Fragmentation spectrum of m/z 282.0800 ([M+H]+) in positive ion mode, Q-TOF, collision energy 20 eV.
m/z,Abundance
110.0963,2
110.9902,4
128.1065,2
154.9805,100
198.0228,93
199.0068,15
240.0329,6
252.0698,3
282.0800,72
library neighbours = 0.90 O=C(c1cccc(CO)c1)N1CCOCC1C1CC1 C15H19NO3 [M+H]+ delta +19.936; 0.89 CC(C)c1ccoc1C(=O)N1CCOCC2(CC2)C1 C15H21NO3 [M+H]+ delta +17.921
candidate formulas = C12H13FN3O2P (-0.8 ppm), C13H15NO4S (+1.9 ppm), C9H14F2N3O3P (-4.8 ppm), C14H8FN5O (+5.1 ppm); 31 CHNOPSFCl formulas within 10 ppm
formula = C13H15NO4S
smiles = O=C(O)c1ccc(C(=O)N2CCOCC2C2CC2)s1
